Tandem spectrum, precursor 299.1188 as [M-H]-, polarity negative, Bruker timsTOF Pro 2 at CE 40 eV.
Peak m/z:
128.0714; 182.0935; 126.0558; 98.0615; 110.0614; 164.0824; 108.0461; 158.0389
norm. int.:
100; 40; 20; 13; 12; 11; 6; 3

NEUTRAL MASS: 300.1256
PRECURSOR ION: C12H19N4O3S-
FRAGMENTS: 128.0714 C6H10NO2-, 126.0558 C6H8NO2-, 110.0614 C6H8NO-, 108.0461 C6H6NO-, 98.0615 C5H8NO-
FORMULA: C12H20N4O3S
RDBE: 5
GROUPS: amide; methoxy; aniline nitrogen
SMILES: COC(C)c1nsc(NCC2(C(N)=O)CCOCC2)n1
NAME: 4-({[3-(1-methoxyethyl)-1,2,4-thiadiazol-5-yl]amino}methyl)oxane-4-carboxamide
